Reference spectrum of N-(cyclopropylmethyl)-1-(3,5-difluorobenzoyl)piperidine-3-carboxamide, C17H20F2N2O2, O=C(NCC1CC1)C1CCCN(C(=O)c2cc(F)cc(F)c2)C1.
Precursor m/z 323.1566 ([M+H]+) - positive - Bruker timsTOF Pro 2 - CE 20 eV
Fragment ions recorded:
# BIG PEAKS [over 30%]
252.0833 [C13H12F2NO2+] / 323.1565 [C17H21F2N2O2+]
# MID-SIZE PEAKS [5 to 30%]
141.0154 [C7H3F2O+] / 224.0887 [C12H12F2NO+] / 269.1099 [C13H15F2N2O2+]
# SMALL PEAKS [up to 5%]
251.0993 [C13H13F2N2O+] / 305.1465 [C17H19F2N2O+]
